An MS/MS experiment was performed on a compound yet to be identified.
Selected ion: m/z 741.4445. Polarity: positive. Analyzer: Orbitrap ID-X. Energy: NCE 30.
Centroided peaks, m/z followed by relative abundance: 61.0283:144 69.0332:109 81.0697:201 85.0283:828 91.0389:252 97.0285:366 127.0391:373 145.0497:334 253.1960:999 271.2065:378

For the [M+H-H2O]+ case the neutral comes to 741.4445 + 17.0033 = 758.4478 Da.
Candidates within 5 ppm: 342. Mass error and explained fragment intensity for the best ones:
C33H59F5N8O6 0.0 ppm, 100%
C41H58N8O6 -0.2 ppm, 100%
C39H66O14 +3.3 ppm, 100%
Parsimony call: C39H66O14 (+3.3 ppm, RDBE 7) beats C41H58N8O6, which covers the fragments equally but needs more heteroatom kinds.
Top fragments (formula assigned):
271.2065 C19H27O+, loss of C20H38O12
253.1960 C19H25+, loss of C20H40O13
127.0391 C6H7O3+, loss of C33H58O10
97.0285 C5H5O2+, loss of C34H60O11
85.0283 C4H5O2+, loss of C35H60O11
The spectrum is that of Anemarrhenasaponin I, C39H66O14, SMILES CC(C)CCC1(O)OC2C(O)C3C4CCC5CC(OC6OC(CO)C(O)C(O)C6OC6OC(CO)C(O)C(O)C6O)CCC5(C)C4CCC3(C)C2C1C.
Biosynthetic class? Terpenoids > Steroids
Producer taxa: Anemarrhena asphodeloides
